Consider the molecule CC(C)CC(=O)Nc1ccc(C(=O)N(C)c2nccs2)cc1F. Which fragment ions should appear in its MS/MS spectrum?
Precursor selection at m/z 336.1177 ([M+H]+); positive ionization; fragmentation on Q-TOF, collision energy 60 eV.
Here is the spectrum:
- tall: 110.0402 [C6H5FN+],138.0353 [C7H5FNO+]
- medium: 83.0293,90.0339 [C6H4N+]
